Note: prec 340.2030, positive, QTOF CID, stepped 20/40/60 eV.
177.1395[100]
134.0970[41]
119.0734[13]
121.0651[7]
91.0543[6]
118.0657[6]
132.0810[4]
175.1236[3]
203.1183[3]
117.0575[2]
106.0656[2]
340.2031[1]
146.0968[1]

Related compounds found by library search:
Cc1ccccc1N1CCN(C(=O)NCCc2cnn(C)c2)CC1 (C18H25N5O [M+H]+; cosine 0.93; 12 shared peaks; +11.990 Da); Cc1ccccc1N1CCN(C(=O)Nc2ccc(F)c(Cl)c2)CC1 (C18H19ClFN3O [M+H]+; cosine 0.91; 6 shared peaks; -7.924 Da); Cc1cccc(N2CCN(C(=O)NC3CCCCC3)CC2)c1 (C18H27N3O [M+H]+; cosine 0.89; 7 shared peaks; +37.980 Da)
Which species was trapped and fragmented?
[M+H]+
Mass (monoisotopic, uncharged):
339.1947
Formulas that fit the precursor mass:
C10H26FN9OS (-2.3 ppm), C20H25N3O2 (+3.1 ppm), C15H26ClN7 (+5.6 ppm), C16H31ClFNO3 (-5.7 ppm), C13H30FN5S2 (+9.0 ppm); 27 CHNOPSFCl formulas within 10 ppm
Provide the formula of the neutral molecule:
C20H25N3O2
Formula, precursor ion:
C20H26N3O2+
Determine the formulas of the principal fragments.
177.1395 C11H17N2+; 175.1236 C11H15N2+; 134.0970 C9H12N+; 132.0810 C9H10N+; 121.0651 C8H9O+; 119.0734 C8H9N+; 118.0657 C8H8N+; 91.0543 C7H7+
List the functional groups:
methoxy; aniline nitrogen; urea; benzene ring; piperazine
Write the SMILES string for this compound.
COc1cccc(CNC(=O)N2CCN(c3ccccc3C)CC2)c1
Name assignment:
N-[(3-methoxyphenyl)methyl]-4-(2-methylphenyl)piperazine-1-carboxamide
